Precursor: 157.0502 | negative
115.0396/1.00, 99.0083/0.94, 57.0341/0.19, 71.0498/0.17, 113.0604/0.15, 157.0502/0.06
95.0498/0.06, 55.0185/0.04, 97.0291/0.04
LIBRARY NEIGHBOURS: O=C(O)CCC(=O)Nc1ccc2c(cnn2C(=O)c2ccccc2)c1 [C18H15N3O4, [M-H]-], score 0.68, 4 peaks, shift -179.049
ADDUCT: [M-H]-
FORMULA: C7H10O4
NEUTRAL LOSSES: CO2 (carbon dioxide) to 113.0604, C2H4O2 (acetic acid) to 97.0291
CLASS: Medium-chain keto acids and derivatives
GROUPS: carboxylic acid, ketone
NAME: 4,6-DIOXOHEPTANOIC ACID
SMILES: CC(=O)CC(=O)CCC(=O)O
INSTRUMENT: Orbitrap ID-X
COLLISION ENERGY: 20% (normalized)
